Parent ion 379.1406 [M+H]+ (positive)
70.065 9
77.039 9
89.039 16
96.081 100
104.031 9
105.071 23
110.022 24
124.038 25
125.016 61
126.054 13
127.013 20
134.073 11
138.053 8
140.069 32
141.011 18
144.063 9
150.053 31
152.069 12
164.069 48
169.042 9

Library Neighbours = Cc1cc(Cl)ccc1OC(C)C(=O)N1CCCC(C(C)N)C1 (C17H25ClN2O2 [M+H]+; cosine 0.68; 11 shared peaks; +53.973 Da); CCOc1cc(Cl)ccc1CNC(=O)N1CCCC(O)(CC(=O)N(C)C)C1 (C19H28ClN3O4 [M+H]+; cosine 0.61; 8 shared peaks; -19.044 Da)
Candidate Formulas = C9H21ClF2N8O4 (-2.4 ppm), C17H22ClF3N2O2 (+3.0 ppm), C17H28ClO5P (-7.8 ppm); 124 CHNOPSFCl formulas within 10 ppm
Formula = C17H22ClF3N2O2
Groups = amide, tertiary amine, benzene ring, trifluoromethyl, aryl chloride
Smiles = Cc1cc(Cl)ccc1OC(C)C(=O)N1CCCN(CC(F)(F)F)CC1
Instrument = Bruker timsTOF Pro 2
Collision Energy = 60 eV
Ccs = 175.8
